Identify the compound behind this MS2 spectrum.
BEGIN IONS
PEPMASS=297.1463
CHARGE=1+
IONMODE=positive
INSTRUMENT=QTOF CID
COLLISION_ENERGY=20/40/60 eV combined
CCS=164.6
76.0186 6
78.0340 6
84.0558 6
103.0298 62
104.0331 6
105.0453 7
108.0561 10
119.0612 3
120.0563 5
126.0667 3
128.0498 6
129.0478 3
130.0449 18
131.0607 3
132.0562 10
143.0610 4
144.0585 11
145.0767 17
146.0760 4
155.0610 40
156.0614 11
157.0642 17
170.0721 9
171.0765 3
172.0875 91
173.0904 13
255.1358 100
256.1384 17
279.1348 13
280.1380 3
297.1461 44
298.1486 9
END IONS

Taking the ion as [M+H]+, the neutral mass is 297.1463 - 1.0073 = 296.1390 Da.
Exam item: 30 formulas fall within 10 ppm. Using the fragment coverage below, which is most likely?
C15H16N6O +1.6 ppm, 83%
C12H17FN6O2 -2.3 ppm, 75%
C13H21N4O2P -4.0 ppm, 73%
C8H21N6O4P +9.6 ppm, 68%
The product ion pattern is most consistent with C15H16N6O (mass error +1.6 ppm, RDBE 11).
Formulas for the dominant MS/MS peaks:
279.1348 C15H15N6+, loss of water (H2O)
255.1358 C13H15N6+, loss of ketene (C2H2O)
172.0875 C10H10N3+, loss of C5H7N3O
170.0721 C10H8N3+, loss of C5H9N3O
155.0610 C10H7N2+, loss of C5H10N4O
145.0767 C9H9N2+, loss of C6H8N4O
132.0562 C7H6N3+, loss of C8H11N3O
108.0561 C5H6N3+, loss of C10H11N3O
103.0298 C6H3N2+, loss of C9H14N4O
Explained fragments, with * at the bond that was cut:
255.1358 *Nc1ccn(C2CCN(c3ncccc3C#N)C2)n1
172.0875 *C1CCN(c2ncccc2C#N)C1
170.0721 *C1CCN(c2ncccc2C#N)C1
145.0767 *c1cccnc1N1CCC(*)C1
Name: N-{1-[1-(3-cyanopyridin-2-yl)pyrrolidin-3-yl]-1H-pyrazol-3-yl}acetamide; Formula: C15H16N6O; SMILES: CC(=O)Nc1ccn(C2CCN(c3ncccc3C#N)C2)n1
